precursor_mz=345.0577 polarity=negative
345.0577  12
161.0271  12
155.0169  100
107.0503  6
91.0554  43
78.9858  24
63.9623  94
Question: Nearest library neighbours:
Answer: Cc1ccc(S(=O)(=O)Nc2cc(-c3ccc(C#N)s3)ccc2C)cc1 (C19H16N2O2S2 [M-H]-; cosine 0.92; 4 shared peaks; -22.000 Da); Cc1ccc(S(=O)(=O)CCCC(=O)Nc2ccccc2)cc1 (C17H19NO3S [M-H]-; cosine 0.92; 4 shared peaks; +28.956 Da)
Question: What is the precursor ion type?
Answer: [M-H]-
Question: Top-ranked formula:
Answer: C13H18N2O5S2
Question: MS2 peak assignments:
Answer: 161.0271 C6H9O3S-; 155.0169 C7H7O2S-; 91.0554 C7H7-; 78.9858 CH3O2S-; 63.9623 O2S-
Question: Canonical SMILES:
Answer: Cc1ccc(S(=O)(=O)NNC(=O)CC2CCS(=O)(=O)C2)cc1
Question: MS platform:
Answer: Orbitrap ID-X, MSn scans merged into one pseudo-MS2
Question: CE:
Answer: merged NCE 20/30/40/60
